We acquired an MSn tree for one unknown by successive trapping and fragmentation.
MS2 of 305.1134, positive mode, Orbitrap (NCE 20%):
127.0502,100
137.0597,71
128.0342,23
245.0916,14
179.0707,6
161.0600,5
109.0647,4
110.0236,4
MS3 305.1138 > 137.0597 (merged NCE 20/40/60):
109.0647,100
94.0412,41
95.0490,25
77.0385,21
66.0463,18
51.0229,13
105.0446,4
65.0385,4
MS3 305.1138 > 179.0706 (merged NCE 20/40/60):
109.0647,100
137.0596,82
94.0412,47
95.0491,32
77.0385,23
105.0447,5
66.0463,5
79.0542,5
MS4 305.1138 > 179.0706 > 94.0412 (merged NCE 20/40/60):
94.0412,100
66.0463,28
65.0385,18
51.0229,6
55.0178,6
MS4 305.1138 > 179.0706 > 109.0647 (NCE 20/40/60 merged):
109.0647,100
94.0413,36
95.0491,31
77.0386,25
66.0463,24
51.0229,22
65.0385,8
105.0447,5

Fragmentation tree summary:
C15H17N2O5+ -(C7H8N2O3)-> C8H9O2+
C15H17N2O5+ -(C5H6N2O2)-> C10H11O3+ -(C4H5O2)-> C6H6O+
C15H17N2O5+ -(C5H6N2O2)-> C10H11O3+ -(C3H2O2)-> C7H9O+
Q: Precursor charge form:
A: [M+H]+
Q: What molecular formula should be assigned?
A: C15H16N2O5
Q: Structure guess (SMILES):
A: COc1cccc(C(CC(=O)O)NC(=O)c2ncoc2C)c1
